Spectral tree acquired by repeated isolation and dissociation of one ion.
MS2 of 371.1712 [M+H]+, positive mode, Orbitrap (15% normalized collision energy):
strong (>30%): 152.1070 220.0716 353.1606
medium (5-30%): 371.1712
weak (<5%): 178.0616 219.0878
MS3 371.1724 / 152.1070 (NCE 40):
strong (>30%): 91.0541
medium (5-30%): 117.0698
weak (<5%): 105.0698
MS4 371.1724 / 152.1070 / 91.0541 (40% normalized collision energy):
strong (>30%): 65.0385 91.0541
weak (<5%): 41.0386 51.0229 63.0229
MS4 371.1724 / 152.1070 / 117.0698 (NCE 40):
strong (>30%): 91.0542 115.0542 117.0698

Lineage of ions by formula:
C19H23N4O4+, minus C10H9N3O3 gives C9H14NO+, minus C2H7NO gives C7H7+
C19H23N4O4+, minus C10H9N3O3 gives C9H14NO+, minus H5NO gives C9H9+
1. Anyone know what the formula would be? C19H22N4O4
2. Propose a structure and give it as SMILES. Cc1[nH]c2cc(=O)[nH]n2c(=O)c1CCC(=O)NC(CO)Cc1ccccc1
